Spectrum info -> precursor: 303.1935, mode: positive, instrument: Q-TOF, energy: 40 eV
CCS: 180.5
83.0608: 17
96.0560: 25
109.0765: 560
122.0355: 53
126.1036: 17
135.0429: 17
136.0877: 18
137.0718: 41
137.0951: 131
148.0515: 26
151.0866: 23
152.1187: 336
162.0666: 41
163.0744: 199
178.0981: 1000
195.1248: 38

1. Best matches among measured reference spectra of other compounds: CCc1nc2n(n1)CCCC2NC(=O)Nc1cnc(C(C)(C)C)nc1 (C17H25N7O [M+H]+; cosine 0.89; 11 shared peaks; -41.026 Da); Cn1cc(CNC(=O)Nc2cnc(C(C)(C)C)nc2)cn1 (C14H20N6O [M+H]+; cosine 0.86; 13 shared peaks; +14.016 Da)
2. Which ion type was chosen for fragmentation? [M+H]+
3. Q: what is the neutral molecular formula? C15H22N6O
4. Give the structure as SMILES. CC(NC(=O)Nc1cnc(C(C)(C)C)nc1)c1cnn(C)c1
